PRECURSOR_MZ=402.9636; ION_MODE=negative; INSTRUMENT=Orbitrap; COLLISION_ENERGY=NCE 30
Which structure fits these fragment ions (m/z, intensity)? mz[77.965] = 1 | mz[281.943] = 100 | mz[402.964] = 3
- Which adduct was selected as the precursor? [M-H]-
- Chemical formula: C13H14BrClN4O2S
- 2D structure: CCCNS(=O)(=O)Nc1ncnc(Cl)c1-c1ccc(Br)cc1
